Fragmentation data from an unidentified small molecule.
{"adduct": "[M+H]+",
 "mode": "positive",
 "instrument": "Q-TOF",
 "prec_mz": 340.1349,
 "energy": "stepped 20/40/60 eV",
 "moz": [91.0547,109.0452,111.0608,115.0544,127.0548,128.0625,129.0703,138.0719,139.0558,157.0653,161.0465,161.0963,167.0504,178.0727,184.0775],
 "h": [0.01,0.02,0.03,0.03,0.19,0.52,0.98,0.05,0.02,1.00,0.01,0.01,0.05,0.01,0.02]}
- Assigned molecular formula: C20H18FNO3
- What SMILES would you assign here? Cc1cc(C(NC(=O)C2C3Cc4ccccc4C32)C(=O)O)ccc1F
